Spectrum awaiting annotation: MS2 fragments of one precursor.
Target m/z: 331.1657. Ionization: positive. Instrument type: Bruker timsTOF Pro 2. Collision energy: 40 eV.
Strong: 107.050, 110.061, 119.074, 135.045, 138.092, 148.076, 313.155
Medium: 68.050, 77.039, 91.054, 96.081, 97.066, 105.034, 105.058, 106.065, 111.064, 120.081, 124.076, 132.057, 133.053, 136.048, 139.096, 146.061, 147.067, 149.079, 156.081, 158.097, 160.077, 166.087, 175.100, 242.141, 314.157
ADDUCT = [M+H]+
NEUTRAL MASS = 330.1580
PRECURSOR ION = C18H23N2O4+
FRAGMENTS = 313.155 C18H21N2O3+; 148.076 C9H10NO+; 138.092 C8H12NO+; 135.045 C8H7O2+; 120.081 C8H10N+; 119.074 C8H9N+; 110.061 C6H8NO+; 107.050 C7H7O+
NEUTRAL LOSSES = H2O (water) to 313.155
DIAGNOSTIC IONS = 105.034 = benzoyl
FORMULA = C18H22N2O4
RDBE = 9
GROUPS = carboxylic acid; amide; benzene ring
SMILES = Cc1noc(C)c1CC(C)C(=O)N(C)Cc1ccc(C(=O)O)cc1
